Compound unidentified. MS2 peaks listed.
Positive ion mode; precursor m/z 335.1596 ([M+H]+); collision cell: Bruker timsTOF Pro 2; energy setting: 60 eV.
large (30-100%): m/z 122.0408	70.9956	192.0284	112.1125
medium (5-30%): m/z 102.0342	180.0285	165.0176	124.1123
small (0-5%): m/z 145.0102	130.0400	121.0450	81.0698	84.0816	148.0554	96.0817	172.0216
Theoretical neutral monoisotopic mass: 334.1515
What's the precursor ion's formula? C18H24FN2OS+
Fragmentation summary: 192.0284 C10H7FNS+; 180.0285 C9H7FNS+; 145.0102 C9H5S+; 124.1123 C8H14N+; 112.1125 C7H14N+
Any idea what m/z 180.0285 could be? C9H7FNS+
From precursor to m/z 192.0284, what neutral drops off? C8H17NO
Elemental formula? C18H23FN2OS
Note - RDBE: 8
Functional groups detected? alcohol; tertiary amine; benzene ring; thiazole; aryl fluoride
Q: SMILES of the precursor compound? C1CCCN(Cc2csc(-c3ccccc3F)n2)C(CCO)C1
